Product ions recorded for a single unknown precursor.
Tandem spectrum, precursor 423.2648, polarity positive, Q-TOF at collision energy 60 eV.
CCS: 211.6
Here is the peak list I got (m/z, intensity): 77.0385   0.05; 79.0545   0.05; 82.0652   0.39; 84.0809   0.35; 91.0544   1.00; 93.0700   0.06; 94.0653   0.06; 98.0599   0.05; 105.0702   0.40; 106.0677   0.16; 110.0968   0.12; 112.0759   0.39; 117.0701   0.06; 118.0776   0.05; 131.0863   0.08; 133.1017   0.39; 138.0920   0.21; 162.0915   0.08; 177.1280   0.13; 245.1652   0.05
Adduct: [M+H]+
Neutral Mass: 422.2569
Precursor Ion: C26H35N2O3+
Fragments: 177.1280 C12H17O+, 138.0920 C8H12NO+, 133.1017 C10H13+, 112.0759 C6H10NO+, 105.0702 C8H9+, 91.0544 C7H7+, 84.0809 C5H10N+, 82.0652 C5H8N+
Diagnostic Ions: 91.0544 = benzyl/tropylium; 84.0809 = tetrahydropyridinium (piperidine type)
Formula: C26H34N2O3
Rdbe: 11
Groups: amide; benzene ring; piperidine
Name: N-benzyl-1-[2-(3-tert-butylphenoxy)propanoyl]piperidine-4-carboxamide
Smiles: CC(Oc1cccc(C(C)(C)C)c1)C(=O)N1CCC(C(=O)NCc2ccccc2)CC1
